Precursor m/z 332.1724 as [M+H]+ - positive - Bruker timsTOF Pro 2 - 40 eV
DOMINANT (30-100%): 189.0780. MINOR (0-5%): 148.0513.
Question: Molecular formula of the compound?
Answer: C16H21N5O3
Question: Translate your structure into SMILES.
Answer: Cc1nn(C)c2ncc(NC(=O)N3CCOC4(CCOC4)C3)cc12
Question: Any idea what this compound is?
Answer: N-{1,3-dimethyl-1H-pyrazolo[3,4-b]pyridin-5-yl}-2,6-dioxa-9-azaspiro[4.5]decane-9-carboxamide
